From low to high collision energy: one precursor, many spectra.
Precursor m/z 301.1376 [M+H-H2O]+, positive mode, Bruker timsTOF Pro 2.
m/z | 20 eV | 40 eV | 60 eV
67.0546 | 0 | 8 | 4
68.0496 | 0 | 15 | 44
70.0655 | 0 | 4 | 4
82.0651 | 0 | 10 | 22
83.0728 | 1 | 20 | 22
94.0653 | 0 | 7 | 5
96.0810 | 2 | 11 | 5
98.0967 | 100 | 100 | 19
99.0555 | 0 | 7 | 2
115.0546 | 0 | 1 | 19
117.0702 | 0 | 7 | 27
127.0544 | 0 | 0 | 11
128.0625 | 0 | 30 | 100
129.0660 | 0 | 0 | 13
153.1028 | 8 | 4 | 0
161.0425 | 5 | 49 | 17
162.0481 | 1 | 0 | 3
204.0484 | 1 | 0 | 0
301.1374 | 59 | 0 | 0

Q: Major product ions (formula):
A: 161.0425 C10H9S+, 98.0967 C6H12N+, 96.0810 C6H10N+, 83.0728 C5H9N+, 82.0651 C5H8N+, 68.0496 C4H6N+
Q: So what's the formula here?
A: C17H22N2O2S
Q: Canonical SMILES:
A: CN(CC(O)C1CC1)C(=O)NCCc1csc2ccccc12
